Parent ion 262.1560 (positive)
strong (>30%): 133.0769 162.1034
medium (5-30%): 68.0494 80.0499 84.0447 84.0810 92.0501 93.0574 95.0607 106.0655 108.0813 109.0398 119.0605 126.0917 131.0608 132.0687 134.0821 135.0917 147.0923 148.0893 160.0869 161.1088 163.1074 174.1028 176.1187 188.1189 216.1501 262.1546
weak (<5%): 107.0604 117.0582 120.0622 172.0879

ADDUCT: [M+H]+
CANDIDATE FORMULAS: C14H19N3O2 (+3.8 ppm), C11H23N3O2S (-9.1 ppm), C7H16FN9O (+9.7 ppm); 9 CHNOPSFCl formulas within 10 ppm
FORMULA: C14H19N3O2
SMILES: Cc1cc(N2CCCC(C(=O)O)C2)nc(C2CC2)n1
INSTRUMENT: Bruker timsTOF Pro 2
COLLISION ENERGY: 60 eV
